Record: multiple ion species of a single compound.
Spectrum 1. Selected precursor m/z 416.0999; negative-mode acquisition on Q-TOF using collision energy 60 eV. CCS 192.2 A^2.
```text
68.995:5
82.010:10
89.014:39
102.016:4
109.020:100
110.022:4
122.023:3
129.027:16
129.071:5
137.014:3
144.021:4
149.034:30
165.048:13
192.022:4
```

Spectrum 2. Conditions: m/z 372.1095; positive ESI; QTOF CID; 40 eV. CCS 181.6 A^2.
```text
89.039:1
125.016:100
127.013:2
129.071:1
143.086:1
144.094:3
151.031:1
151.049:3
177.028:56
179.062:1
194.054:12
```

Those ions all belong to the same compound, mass 371.1017 from 416.0999 as [M+HCOO]-, 371.1022 from 372.1095 as [M+H]+.
{"formula": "C17H17ClF3N3O", "fragments": "from the [M+HCOO]- precursor, 165.048 C10H10Cl-; 149.034 C5H4F3N2-; 129.027 C5H3F2N2-; 109.020 C5H2FN2-; 89.014 C5HN2-", "smiles": "O=C(NCC1(c2ccc(Cl)cc2)CCC1)c1cnn(CC(F)(F)F)c1"}
